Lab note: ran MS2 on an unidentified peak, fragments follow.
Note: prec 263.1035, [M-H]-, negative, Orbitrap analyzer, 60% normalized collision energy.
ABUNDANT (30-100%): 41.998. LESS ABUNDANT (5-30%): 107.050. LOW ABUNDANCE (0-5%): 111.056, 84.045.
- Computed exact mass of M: 264.1110
- Identify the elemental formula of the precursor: C13H15N2O4-
- Fragment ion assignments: 41.998 CNO-
- Peak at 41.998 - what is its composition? CNO-
- Which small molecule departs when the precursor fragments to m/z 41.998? C12H15NO3
- Class-specific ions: 41.998 = cyanate
- State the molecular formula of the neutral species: C13H16N2O4
- Total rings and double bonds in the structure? 7
- Does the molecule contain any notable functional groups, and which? carboxylic acid, carbamate, benzene ring
- Connectivity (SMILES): C1CC(C(=O)O)NN(C(=O)OCc2ccccc2)C1
